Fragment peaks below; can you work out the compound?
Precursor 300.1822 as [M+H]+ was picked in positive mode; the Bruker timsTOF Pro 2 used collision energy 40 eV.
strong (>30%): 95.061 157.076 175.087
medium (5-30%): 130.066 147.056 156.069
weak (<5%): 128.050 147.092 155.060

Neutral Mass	299.1746
Precursor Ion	C16H22N5O+
Fragments	175.087 C10H11N2O+; 157.076 C10H9N2+; 156.069 C10H8N2+; 130.066 C9H8N+; 95.061 C5H7N2+
Formula	C16H21N5O
Rdbe	9
Groups	amide; pyridine; pyrrolidine; pyrazole
Smiles	N1(c2ncccc2C(=O)N(C)Cc2cnn(C)c2)CCCC1
